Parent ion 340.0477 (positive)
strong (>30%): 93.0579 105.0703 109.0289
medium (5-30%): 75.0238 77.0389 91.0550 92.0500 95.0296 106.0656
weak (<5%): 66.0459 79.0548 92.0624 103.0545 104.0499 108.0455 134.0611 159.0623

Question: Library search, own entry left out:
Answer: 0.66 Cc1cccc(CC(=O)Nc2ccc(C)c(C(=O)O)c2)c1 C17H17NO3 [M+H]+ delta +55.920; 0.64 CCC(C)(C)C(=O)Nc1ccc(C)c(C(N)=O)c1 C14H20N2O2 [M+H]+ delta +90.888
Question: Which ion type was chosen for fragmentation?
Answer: [M+H]+
Question: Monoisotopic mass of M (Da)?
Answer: 339.0399
Question: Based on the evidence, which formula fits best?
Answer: C15H14FNO3S2
Question: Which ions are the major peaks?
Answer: 106.0656 C7H8N+, 104.0499 C7H6N+, 95.0296 C6H4F+, 92.0500 C6H6N+, 79.0548 C6H7+, 77.0389 C6H5+
Question: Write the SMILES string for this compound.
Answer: CSCC(=O)Nc1ccc(S(=O)(=O)c2ccc(F)cc2)cc1
Question: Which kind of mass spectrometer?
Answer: Bruker timsTOF Pro 2
Question: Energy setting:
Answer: 60 eV
Question: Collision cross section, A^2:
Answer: 185.2
